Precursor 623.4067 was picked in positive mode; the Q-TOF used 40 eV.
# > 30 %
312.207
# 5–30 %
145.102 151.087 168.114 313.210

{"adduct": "[2M+H]+", "neutral_mass": "311.1998", "formula": "C19H25N3O", "groups": "amide; benzene ring; pyrazole", "smiles": "CC(C)c1cc(C(=O)NCC2CCCc3ccccc32)nn1C"}
